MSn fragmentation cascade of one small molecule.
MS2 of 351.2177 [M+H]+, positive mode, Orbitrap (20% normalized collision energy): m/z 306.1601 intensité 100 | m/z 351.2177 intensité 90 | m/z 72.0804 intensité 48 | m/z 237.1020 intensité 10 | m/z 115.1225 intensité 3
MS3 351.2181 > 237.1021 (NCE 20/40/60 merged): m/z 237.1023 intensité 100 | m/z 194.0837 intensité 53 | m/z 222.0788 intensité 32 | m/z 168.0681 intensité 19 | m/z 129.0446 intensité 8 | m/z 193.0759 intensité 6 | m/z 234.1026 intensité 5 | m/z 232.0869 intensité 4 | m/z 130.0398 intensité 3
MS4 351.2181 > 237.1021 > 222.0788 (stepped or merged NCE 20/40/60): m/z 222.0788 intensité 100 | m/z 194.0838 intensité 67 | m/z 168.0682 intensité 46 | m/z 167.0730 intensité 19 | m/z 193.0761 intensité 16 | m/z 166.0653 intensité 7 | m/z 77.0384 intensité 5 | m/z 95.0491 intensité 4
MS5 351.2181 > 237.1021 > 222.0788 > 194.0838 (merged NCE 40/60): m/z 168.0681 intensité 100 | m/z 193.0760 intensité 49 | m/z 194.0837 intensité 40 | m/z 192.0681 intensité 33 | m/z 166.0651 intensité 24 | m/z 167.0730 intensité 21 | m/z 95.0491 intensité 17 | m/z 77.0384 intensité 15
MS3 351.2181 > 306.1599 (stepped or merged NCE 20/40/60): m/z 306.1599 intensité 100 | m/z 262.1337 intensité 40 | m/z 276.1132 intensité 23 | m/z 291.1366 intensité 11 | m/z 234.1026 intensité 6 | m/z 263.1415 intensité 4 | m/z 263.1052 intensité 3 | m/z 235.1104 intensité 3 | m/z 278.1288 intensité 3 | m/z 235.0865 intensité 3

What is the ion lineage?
C21H27N4O+ -(C6H14N2)-> C15H13N2O+ -(CH3)-> C14H10N2O+ -(CO)-> C13H10N2+
C21H27N4O+ -(C2H7N)-> C19H20N3O+
1. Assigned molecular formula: C21H26N4O
2. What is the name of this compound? N-[2-(DIMETHYLAMINO)ETHYL]-N-ETHYL-2-(4-METHOXYPHENYL)QUINAZOLIN-4-AMINE
3. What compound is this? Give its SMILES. c1cc(OC)ccc1-c1nc(N(CC)CCN(C)C)c2ccccc2n1
